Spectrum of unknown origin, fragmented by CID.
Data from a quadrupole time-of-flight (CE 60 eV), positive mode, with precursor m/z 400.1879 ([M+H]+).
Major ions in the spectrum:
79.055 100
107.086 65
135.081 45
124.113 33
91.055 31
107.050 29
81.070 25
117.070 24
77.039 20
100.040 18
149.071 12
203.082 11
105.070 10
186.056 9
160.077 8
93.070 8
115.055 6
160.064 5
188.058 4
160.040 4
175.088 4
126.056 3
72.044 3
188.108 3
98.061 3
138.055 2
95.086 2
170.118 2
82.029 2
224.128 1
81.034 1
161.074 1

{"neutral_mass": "399.1794", "precursor_ion": "C21H26N3O5+", "fragments": "135.081 C9H11O+, 124.113 C8H14N+, 117.070 C9H9+, 107.086 C8H11+, 107.050 C7H7O+, 91.055 C7H7+, 81.070 C6H9+, 79.055 C6H7+", "diagnostic_ions": "77.039 = phenyl", "formula": "C21H25N3O5", "rdbe": "11", "groups": "carboxylic acid, amide, methoxy, benzene ring, pyrrolidine", "smiles": "COc1ccc(-c2noc(CCC(=O)N3C(C(=O)O)CC4CCCCC43)n2)cc1"}
